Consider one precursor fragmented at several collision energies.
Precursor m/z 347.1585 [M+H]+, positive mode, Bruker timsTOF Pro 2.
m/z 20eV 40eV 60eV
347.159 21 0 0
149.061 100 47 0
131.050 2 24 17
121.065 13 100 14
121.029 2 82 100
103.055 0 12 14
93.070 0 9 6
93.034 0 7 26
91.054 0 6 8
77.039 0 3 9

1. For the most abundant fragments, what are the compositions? 103.055 C8H7+, 93.034 C6H5O+
2. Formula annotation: C16H21F3N2O3
3. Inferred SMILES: c1(C(=O)N2CCN(CC(O)C(F)(F)F)CC2)ccccc1OCC
